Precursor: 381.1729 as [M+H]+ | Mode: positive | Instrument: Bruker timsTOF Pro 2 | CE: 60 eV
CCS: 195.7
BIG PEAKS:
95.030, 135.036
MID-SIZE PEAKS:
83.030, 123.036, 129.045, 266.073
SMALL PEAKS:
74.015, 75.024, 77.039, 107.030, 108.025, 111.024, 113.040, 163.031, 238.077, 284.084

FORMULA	C21H21FN4O2
FRAGMENTS	266.073 C15H9FN3O+; 95.030 C6H4F+
SMILES	CC(C)(O)C1CN(C(=O)c2nc(-c3ccccc3)n(-c3ccc(F)cc3)n2)C1
